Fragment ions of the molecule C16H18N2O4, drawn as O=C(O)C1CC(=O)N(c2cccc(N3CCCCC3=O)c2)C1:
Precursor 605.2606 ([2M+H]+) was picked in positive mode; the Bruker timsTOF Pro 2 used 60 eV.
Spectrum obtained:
LARGE: 203.118 [C12H15N2O+] 303.134 [C16H19N2O4+]
MEDIUM: 257.128 [C15H17N2O2+] 285.124 [C16H17N2O3+]
SMALL: 259.108 [C14H15N2O3+]
